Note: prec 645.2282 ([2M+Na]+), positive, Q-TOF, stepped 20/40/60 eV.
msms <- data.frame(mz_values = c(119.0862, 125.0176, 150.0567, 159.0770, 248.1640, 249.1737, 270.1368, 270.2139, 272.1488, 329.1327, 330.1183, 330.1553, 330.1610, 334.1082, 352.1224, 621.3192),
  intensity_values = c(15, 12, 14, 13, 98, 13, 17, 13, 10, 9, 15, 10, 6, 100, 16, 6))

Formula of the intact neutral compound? C15H21NO4S
Annotated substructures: carboxylic acid, sulfonamide, benzene ring, piperidine
Proposed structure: Cc1ccc(CS(=O)(=O)N2CCCCC2C(=O)O)cc1C
